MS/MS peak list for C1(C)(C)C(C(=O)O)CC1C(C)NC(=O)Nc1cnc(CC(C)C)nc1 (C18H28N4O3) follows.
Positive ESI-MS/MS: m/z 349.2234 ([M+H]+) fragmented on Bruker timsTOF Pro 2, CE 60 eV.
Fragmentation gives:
<peaks>
80.038;5%
81.046;12%
82.053;8%
83.061;9%
108.056;19%
109.040;11%
109.064;81%
110.071;19%
134.036;6%
135.043;28%
136.051;100%
150.103;4%
152.119;32%
162.067;15%
176.083;7%
178.098;58%
</peaks>
Ion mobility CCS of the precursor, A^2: 193.3
